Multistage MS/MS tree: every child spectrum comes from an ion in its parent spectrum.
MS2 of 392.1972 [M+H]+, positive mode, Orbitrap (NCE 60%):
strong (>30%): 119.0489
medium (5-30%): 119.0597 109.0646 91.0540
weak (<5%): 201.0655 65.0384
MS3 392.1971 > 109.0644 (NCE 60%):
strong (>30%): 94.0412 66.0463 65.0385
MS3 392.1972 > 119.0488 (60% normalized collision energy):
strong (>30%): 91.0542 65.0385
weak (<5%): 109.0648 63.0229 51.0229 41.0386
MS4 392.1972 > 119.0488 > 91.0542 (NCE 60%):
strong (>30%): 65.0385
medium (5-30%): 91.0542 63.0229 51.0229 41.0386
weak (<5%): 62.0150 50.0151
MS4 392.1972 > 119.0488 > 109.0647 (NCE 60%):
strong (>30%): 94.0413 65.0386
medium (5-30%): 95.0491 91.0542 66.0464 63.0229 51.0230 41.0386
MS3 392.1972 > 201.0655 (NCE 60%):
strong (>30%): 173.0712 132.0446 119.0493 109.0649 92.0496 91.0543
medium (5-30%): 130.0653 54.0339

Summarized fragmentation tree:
C23H26N3O3+ -(C16H17N3O2)-> C7H9O+
C23H26N3O3+ -(C15H19N3O2)-> C8H7O+ -(CO)-> C7H7+
C23H26N3O3+ -(C12H17NO)-> C11H9N2O2+
{"formula": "C23H25N3O3", "smiles": "Cc1ccc(C(=O)N2CCC(NC(=O)Cc3ccc4c(c3)NC(=O)C4)CC2)cc1"}
